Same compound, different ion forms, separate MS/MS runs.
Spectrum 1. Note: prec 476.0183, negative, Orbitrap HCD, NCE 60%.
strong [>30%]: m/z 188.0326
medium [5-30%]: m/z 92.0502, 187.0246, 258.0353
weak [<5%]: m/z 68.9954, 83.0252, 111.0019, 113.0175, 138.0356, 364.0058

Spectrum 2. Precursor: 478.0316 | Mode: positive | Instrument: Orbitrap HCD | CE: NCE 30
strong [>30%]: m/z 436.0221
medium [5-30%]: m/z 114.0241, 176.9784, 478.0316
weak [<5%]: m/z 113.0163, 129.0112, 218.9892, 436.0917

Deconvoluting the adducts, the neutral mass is 477.0256 from 476.0183 as [M-H]-; 477.0243 from 478.0316 as [M+H]+.
Formula: C15H13F6N3O4S2
Fragments: from the [M+H]+ precursor, 436.0221 C13H12F6N3O3S2+, 218.9892 C6H7N2O3S2+, 176.9784 C4H5N2O2S2+, 113.0163 C4H5N2S+
Smiles: Cc1nc(NC(C)=O)sc1S(=O)(=O)Nc1ccc(C(O)(C(F)(F)F)C(F)(F)F)cc1
